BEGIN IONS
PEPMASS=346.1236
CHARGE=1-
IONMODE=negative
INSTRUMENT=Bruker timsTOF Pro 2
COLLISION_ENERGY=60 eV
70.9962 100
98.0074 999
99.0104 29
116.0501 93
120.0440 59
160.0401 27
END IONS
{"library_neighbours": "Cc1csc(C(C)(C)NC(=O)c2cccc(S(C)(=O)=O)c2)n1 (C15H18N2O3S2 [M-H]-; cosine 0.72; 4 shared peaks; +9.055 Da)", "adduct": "[M-H]-", "formula": "C17H21N3O3S", "groups": "amide; alcohol; benzene ring; thiazole", "smiles": "CCC(NC(=O)C(CO)NC(=O)c1ccccc1)c1nc(C)cs1"}
